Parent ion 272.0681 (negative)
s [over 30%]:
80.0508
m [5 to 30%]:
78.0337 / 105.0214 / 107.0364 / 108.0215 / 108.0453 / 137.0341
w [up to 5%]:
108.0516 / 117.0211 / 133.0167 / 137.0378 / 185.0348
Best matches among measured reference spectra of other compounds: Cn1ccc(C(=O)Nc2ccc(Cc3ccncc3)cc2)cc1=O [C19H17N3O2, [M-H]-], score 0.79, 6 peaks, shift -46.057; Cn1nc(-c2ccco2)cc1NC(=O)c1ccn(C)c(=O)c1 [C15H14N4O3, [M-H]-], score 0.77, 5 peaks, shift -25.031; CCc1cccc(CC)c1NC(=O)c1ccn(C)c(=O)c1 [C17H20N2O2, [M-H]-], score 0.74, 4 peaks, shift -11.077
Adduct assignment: [M-H]-
exact_mass_neutral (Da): 273.0750
Possible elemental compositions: C13H11N3O4 (+1.5 ppm), C10H18ClF2NOS (-4.4 ppm), C11H16NO5P (-4.5 ppm), C13H11F4NO (-8.4 ppm); 30 CHNOPSFCl formulas within 10 ppm
Which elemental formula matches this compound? C13H11N3O4
Which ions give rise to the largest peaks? 137.0341 C6H5N2O2-; 133.0167 C7H3NO2-; 108.0453 C6H6NO-; 80.0508 C5H6N-; 78.0337 C5H4N-
Sum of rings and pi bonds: 10
Give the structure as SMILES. Cn1ccc(C(=O)Nc2ccc([N+](=O)[O-])cc2)cc1=O
Instrument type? Bruker timsTOF Pro 2
Which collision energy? 60 eV
CCS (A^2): 161.3
